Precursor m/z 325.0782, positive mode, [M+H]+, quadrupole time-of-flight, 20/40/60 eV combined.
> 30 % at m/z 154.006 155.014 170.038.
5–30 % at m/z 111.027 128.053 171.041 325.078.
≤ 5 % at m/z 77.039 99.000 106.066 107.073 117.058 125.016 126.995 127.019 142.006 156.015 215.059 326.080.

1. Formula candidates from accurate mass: C19H14FO2P (-1.9 ppm), C14H22Cl2O2S (-2.6 ppm), C15H17ClN2O2S (+3.1 ppm); 95 CHNOPSFCl formulas within 10 ppm
2. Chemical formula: C15H17ClN2O2S
3. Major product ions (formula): 170.038 C8H9ClNO+, 154.006 C7H5ClNO+, 128.053 C6H10NS+, 111.027 C6H7S+, 107.073 C7H9N+
4. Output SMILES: COc1ccc(Cl)cc1NCC(=O)NCCc1cccs1
5. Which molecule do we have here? 2-[(5-chloro-2-methoxyphenyl)amino]-N-[2-(thiophen-2-yl)ethyl]acetamide
